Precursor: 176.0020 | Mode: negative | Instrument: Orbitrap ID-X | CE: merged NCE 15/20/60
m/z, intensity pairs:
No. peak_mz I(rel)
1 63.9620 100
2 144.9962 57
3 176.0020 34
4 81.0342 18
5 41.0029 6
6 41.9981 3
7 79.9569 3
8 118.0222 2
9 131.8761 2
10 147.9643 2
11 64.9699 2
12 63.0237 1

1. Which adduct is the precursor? [M-H]-
2. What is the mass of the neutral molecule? 177.0096
3. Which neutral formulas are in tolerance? C8H4ClN3 (-0.6 ppm), C5H7NO4S (-1.7 ppm)
4. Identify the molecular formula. C5H7NO4S
5. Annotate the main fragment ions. 144.9962 C5H5O3S-, 81.0342 C5H5O-, 63.9620 O2S-
6. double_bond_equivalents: 3
7. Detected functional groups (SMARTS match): sulfonamide; furan
8. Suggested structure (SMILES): Cc1ccc(S(=O)(=O)NO)o1
9. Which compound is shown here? Cimlanod
